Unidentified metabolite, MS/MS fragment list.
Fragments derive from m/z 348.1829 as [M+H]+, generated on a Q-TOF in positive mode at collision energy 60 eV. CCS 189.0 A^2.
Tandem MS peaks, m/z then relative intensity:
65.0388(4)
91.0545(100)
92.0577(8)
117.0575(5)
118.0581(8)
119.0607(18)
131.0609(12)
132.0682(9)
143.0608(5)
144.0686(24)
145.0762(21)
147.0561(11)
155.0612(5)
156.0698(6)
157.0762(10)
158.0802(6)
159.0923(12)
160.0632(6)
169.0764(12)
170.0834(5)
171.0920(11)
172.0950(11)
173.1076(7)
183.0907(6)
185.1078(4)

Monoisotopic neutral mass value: 347.1746
Proposed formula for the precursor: C20H22N5O+
What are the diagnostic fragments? 91.0545 = benzyl/tropylium
Assigned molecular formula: C20H21N5O
Detected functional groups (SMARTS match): amide; aniline nitrogen; benzene ring; pyrrolidine
Structure, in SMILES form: O=C(Nc1ccccc1N1CCCC1)c1cn(Cc2ccccc2)nn1
